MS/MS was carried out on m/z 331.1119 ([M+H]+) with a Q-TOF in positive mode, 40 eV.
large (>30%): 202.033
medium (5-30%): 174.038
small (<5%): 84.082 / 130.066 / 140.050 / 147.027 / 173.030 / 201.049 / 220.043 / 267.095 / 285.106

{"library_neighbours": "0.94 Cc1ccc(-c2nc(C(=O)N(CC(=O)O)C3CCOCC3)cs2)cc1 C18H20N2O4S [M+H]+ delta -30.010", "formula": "C17H18N2O3S", "fragments": "202.033 C11H8NOS+, 174.038 C10H8NS+", "smiles": "Cc1ccccc1-c1nc(C(=O)NC2(C(=O)O)CCCC2)cs1"}
